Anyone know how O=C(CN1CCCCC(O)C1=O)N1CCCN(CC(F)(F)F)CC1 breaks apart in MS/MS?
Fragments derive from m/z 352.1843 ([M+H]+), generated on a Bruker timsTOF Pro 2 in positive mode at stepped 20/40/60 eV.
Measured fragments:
# Moderate (5-30%)
70.0652 [C4H8N+]; 85.0647 [C5H9O+]; 183.1106 [C7H14F3N2+]; 352.1845 [C15H25F3N3O3+]
# Major (>30%)
114.0917 [C6H12NO+]; 142.0867 [C7H12NO2+]; 170.0816 [C8H12NO3+]
